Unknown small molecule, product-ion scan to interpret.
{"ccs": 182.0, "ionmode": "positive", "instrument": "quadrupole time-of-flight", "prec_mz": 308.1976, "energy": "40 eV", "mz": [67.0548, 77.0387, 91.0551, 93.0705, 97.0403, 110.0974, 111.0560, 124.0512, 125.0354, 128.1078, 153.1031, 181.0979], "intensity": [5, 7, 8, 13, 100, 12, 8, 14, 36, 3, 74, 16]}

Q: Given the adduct [M+H]+, what is the neutral mass? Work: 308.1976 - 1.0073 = 307.1903 Da.
Mass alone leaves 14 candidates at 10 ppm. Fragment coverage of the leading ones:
C9H25N9OS +0.2 ppm, 72%
C16H25N3O3 +2.4 ppm, 100%
C10H26N7O2P +5.7 ppm, 75%
On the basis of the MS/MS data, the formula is C16H25N3O3 (+2.4 ppm; 6 rings and double bonds).
Explained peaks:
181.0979 C9H13N2O2+, loss of C7H13NO
153.1031 C8H13N2O+, loss of C8H13NO2
125.0354 C5H5N2O2+, loss of C11H21NO
124.0512 C5H6N3O+, loss of C11H20O2
111.0560 C5H7N2O+, loss of C11H19NO2
110.0974 C7H12N+, loss of C9H14N2O3
97.0403 C4H5N2O+, loss of C12H21NO2
93.0705 C7H9+, loss of C9H17N3O3
91.0551 C7H7+, loss of C9H19N3O3
Fragments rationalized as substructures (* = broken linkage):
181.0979 *C(=O)Cc1cc(=O)n(CC(C)C)[nH]1
153.1031 *Cc1cc(=O)n(CC(C)C)[nH]1
125.0354 *C(=O)Cc1cc(=O)n(*)[nH]1
111.0560 *Cc1cc(=O)n(C*)[nH]1
The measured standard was N-{3-hydroxyspiro[3.3]heptan-1-yl}-2-[1-(2-methylpropyl)-5-oxo-2,5-dihydro-1H-pyrazol-3-yl]acetamide (C16H25N3O3), SMILES CC(C)Cn1[nH]c(CC(=O)NC2CC(O)C23CCC3)cc1=O.
